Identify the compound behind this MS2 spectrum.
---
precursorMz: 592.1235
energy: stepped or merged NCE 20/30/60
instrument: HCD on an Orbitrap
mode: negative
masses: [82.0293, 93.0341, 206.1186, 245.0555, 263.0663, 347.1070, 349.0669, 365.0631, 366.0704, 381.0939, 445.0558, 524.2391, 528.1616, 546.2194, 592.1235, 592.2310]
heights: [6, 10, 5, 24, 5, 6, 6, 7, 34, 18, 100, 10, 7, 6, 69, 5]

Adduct [M-H]- -> M = 592.1235 + 1.0073 = 593.1308 Da
Accurate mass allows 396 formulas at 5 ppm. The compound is C34H27NO5S2 (-3.9 ppm, 22 rings plus double bonds).
Interpretation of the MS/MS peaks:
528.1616 C34H26NO3S-, loss of sulfur dioxide (O2S)
445.0558 C25H17O4S2-, loss of C9H9NO
381.0939 C25H17O2S-, loss of C9H9NO3S
366.0704 C24H14O2S-, loss of C10H12NO3S
93.0341 C6H5O-, loss of C28H21NO4S2
Fragment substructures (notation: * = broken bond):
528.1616 *Cc1cc(C(=O)NCc2ccc(C)cc2)sc1-c1ccc(-c2ccccc2C(=O)c2ccc(OC)cc2)cc1*
445.0558 *c1cc2c(s1)-c1ccc(-c3ccccc3C(=O)c3ccc(OC)cc3)cc1S(=O)(=O)C2
93.0341 *Oc1ccc(*)cc1
Best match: COc1ccc(C(=O)c2ccccc2-c2ccc3c(c2)S(=O)(=O)Cc2cc(C(=O)NCc4ccc(C)cc4)sc2-3)cc1 [C34H27NO5S2]
